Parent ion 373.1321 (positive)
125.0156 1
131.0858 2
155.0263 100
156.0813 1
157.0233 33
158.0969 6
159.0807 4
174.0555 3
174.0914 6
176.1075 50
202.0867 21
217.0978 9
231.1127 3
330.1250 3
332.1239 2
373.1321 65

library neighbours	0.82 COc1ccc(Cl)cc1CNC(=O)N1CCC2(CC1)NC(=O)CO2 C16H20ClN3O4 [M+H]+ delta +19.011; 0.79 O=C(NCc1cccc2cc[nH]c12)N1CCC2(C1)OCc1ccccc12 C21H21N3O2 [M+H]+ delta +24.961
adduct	[M+H]+
formula	C20H21ClN2O3
fragments	202.0867 C12H12NO2+; 176.1075 C11H14NO+; 155.0263 C8H8ClO+
smiles	COc1cccc(Cl)c1CNC(=O)N1CCC2(C1)OCc1ccccc12
name	N-[(2-chloro-6-methoxyphenyl)methyl]-3H-spiro[2-benzofuran-1,3'-pyrrolidine]-1'-carboxamide
instrument	Bruker timsTOF Pro 2
collision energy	20 eV
ccs	188.9
